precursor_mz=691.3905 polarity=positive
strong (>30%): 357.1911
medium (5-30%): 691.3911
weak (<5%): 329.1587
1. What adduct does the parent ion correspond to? [2M+Na]+
2. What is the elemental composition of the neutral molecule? C17H26N4O3
3. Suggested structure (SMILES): CCOC(=O)c1ncn(C2CCN(C(=O)C3(C)CCC3)CC2)c1N
4. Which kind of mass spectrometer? Bruker timsTOF Pro 2
5. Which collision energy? stepped 20/40/60 eV
6. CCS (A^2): 272.0
